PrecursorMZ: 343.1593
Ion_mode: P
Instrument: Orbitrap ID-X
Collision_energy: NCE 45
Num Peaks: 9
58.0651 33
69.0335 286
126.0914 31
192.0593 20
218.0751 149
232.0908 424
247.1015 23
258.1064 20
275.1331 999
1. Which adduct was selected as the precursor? [M+H]+
2. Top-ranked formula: C18H22N4OS
3. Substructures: amide, aniline nitrogen, benzene ring
4. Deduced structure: O=C(C1CC1)N1CCCN(c2nnc(Cc3ccccc3)s2)CC1
